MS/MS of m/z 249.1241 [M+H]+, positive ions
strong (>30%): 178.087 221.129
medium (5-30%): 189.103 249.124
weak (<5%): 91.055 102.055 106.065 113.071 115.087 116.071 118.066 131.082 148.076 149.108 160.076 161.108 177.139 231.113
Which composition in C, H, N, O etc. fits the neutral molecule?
C13H16N2O3
Major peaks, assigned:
221.129 C12H17N2O2+, 189.103 C11H13N2O+, 178.087 C10H12NO2+, 161.108 C10H13N2+, 131.082 C5H11N2O2+
Tentative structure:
c1ccccc1C1C(=O)NCCN1CCC(=O)O
Instrument:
Bruker timsTOF Pro 2
CE:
20 eV
Collision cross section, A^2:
155.4
